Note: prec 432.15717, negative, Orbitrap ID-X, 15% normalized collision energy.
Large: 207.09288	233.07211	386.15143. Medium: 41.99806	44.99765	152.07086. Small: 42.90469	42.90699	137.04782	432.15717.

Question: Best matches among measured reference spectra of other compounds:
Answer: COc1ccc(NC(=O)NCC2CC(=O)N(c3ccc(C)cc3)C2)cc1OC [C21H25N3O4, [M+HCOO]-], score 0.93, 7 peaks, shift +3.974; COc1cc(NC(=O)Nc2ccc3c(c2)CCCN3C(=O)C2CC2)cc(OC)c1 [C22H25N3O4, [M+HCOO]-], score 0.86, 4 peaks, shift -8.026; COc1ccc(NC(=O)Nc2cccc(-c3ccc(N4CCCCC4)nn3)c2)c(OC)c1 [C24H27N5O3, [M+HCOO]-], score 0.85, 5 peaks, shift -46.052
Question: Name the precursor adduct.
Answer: [M+HCOO]-
Question: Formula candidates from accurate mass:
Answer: C10H20F3N9O4 (-0.2 ppm), C12H26FN5O6S (+0.5 ppm), C20H22FN3O4 (-1.2 ppm), C15H22F5N3O3 (+2.2 ppm), C11H25N5O10 (-3.0 ppm); 51 CHNOPSFCl formulas within 5 ppm
Question: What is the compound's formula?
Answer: C20H22FN3O4
Question: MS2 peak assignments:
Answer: 386.15143 C20H21FN3O4-, 152.07086 C8H10NO2-, 41.99806 CNO-
Question: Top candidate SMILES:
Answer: COc1cccc(NC(=O)NCC2CC(=O)N(c3ccc(F)cc3)C2)c1OC
